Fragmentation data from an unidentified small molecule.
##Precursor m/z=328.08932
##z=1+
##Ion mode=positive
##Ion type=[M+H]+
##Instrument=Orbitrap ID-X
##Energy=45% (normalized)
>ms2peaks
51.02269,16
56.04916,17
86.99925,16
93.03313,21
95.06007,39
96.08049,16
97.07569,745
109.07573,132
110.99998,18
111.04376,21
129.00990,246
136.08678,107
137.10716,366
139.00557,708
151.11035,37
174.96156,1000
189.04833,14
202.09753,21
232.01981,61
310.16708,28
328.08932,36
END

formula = C14H18ClN3O2S
smiles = Cc1cc(C)n(CC(C)NS(=O)(=O)c2ccc(Cl)cc2)n1
